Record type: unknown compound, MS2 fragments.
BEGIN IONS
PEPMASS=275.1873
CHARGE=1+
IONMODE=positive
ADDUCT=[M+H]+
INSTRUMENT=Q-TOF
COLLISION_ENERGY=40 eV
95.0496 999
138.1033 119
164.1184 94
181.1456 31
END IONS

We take [M+H]+, so the intact neutral weighs 275.1873 - 1.0073 = 274.1800 Da.
9 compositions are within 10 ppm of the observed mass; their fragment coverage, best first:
C15H22N4O +2.4 ppm, 100%
C13H27N2O2P -3.6 ppm, 100%
C8H19FN10 +8.0 ppm, 100%
C12H23FN4O2 -1.8 ppm, 92%
C12H26N4OS -9.9 ppm, 92%
On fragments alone C15H22N4O and C8H19FN10 are a draw. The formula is C15H22N4O (+2.4 ppm, RDBE 7).
Peak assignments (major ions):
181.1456 C9H17N4+, loss of C6H6O
164.1184 C9H14N3+, loss of C6H9NO
138.1033 C7H12N3+, loss of C8H11NO
95.0496 C6H7O+, loss of C9H16N4
Substructures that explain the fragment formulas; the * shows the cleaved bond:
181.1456 *NC1CCc2nc(C(C)C)nn2C1
164.1184 *C1CCc2nc(C(C)C)nn2C1
95.0496 *Cc1ccc(C)o1
Everything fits N-[(5-methylfuran-2-yl)methyl]-2-(propan-2-yl)-5H,6H,7H,8H-[1,2,4]triazolo[1,5-a]pyridin-6-amine, C15H22N4O, SMILES CC(C)c1nc2n(n1)CC(NCc1ccc(C)o1)CC2.
